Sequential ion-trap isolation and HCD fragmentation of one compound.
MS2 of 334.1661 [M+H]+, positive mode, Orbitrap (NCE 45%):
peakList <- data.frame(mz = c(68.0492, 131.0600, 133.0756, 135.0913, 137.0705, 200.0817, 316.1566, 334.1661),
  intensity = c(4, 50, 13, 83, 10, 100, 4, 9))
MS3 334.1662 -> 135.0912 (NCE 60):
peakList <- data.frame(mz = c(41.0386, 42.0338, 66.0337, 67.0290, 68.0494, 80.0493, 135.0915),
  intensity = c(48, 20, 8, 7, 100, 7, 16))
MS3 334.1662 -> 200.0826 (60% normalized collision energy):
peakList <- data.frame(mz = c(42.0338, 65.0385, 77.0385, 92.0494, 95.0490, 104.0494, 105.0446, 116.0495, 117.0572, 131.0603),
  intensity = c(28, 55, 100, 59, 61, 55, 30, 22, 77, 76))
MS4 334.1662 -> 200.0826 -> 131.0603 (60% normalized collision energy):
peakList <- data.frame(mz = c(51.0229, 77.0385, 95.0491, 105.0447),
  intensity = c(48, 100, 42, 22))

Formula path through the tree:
C19H20N5O+ -(C11H9N3O)-> C8H11N2+
C19H20N5O+ -(C8H10N2)-> C11H10N3O+ -(C3H3NO)-> C8H7N2+
1. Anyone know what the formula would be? C19H19N5O
2. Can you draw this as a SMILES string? Cc1cc(C(=O)Nc2cc(C)nn2-c2ccccc2)nc(C2CC2)n1
